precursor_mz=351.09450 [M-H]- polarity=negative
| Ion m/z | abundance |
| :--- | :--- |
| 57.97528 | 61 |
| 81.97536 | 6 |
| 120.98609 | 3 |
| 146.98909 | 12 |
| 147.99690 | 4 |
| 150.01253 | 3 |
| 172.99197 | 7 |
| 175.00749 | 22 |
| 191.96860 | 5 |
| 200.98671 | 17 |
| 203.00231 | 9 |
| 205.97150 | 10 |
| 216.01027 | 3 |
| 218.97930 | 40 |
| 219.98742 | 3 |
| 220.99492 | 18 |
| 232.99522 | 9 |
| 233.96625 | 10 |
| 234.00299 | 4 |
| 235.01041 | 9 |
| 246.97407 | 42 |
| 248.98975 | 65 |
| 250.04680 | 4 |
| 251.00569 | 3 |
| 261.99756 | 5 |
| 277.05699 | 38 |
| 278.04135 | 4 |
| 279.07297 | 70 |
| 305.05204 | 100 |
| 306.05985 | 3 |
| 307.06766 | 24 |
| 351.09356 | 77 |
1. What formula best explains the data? C15H20N4O2S2
2. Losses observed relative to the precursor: C2H6O (ethanol) to 305.05204
3. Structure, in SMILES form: CCCCN1CNc2c(C(=O)OCC)sc3nc(SC)nc1c23
4. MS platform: Orbitrap ID-X, MSn scans merged into one pseudo-MS2
5. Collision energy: NCE 20/30/40/60 merged
